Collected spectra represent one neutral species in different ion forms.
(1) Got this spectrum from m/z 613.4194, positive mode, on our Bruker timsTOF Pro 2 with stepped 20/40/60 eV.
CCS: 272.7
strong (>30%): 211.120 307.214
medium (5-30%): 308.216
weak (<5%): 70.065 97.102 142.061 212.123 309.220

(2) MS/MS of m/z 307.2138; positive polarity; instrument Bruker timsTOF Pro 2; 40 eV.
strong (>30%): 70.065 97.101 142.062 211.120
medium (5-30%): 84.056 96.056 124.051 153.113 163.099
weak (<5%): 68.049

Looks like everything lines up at 306.2061 from 613.4194 as [2M+H]+; 306.2065 from 307.2138 as [M+H]+ neutral.
Formula	C16H26N4O2
Fragments	from the [M+H]+ precursor, 211.120 C9H15N4O2+, 142.062 C5H8N3O2+, 124.051 C5H6N3O+, 97.101 C7H13+, 70.065 C4H8N+
Smiles	CC1CCCCC1OCC(=O)Nc1ccn(C2CCNC2)n1
Name	2-[(2-methylcyclohexyl)oxy]-N-[1-(pyrrolidin-3-yl)-1H-pyrazol-3-yl]acetamide
